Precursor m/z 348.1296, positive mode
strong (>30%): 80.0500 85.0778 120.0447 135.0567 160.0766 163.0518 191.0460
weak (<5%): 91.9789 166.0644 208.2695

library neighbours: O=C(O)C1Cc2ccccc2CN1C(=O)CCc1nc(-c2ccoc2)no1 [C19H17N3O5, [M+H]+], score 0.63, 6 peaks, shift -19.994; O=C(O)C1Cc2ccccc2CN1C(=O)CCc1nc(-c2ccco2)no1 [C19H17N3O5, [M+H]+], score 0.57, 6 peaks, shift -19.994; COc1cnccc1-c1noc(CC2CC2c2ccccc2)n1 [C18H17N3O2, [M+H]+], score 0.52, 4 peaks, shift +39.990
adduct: [M+H]+
neutral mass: 347.1230
formula: C15H17N5O5
precursor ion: C15H18N5O5+
rdbe: 10
smiles: Cc1occc1-c1cc(NC(=O)N2CCN(CC(N)=O)C(=O)C2)no1
instrument: Bruker timsTOF Pro 2
collision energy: 60 eV
ccs: 249.7
